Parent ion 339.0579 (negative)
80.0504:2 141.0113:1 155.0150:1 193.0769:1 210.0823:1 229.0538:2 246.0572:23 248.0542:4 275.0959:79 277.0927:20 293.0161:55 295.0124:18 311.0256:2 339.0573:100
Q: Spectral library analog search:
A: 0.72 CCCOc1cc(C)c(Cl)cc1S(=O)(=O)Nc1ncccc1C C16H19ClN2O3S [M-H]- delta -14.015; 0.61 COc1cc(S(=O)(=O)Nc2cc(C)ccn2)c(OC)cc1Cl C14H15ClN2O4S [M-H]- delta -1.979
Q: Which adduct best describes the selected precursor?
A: [M-H]-
Q: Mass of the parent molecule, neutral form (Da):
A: 340.0648
Q: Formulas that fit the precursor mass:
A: C13H11ClF2N6O (+0.2 ppm), C14H9FN8S (-0.9 ppm), C15H17ClN2O3S (+1.0 ppm), C13H19ClF2N2S2 (+1.6 ppm), C9H19ClF2N2O5S (-5.7 ppm); 117 CHNOPSFCl formulas within 10 ppm
Q: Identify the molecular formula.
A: C15H17ClN2O3S
Q: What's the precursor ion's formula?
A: C15H16ClN2O3S-
Q: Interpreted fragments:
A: 293.0161 C13H10ClN2O2S-; 246.0572 C13H12NO2S-
Q: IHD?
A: 8
Q: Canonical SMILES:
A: CCOc1cc(C)c(Cl)cc1S(=O)(=O)Nc1ncccc1C
Q: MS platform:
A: Bruker timsTOF Pro 2
Q: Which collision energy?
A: 20 eV
Q: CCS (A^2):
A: 174.5
